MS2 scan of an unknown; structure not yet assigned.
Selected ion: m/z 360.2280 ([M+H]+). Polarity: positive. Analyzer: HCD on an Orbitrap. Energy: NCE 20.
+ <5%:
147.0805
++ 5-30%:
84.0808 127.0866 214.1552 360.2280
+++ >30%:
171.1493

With [M+H]+ as the ion type, we get M = 360.2280 - 1.0073 = 359.2207.
For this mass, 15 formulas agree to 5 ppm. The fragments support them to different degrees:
C20H29N3O3 -0.5 ppm, 100%
C13H29N9OS -2.4 ppm, 100%
C14H30N7O2P +2.4 ppm, 100%
Candidate C20H29N3O3 preferred (-0.5 ppm, RDBE 8); candidates such as C13H29N9OS achieve the same coverage only with more heteroatom kinds.
Which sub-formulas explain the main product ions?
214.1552 C10H20N3O2+, loss of C10H10O
171.1493 C9H19N2O+, loss of C11H11NO2
147.0805 C10H11O+, loss of C10H19N3O2
127.0866 C6H11N2O+, loss of C14H19NO2
84.0808 C5H10N+, loss of C15H20N2O3
Substructure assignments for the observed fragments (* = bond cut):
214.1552 *NC(=O)N1CCCC1CN1CCOCC1
171.1493 *N1CCCC1CN1CCOCC1
147.0805 *C1CCc2c(OC)cccc21
127.0866 *CC1CCCN1C(=O)N*
All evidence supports C20H29N3O3 with the connectivity COc1cccc2c1CCC2NC(=O)N1CCCC1CN1CCOCC1.
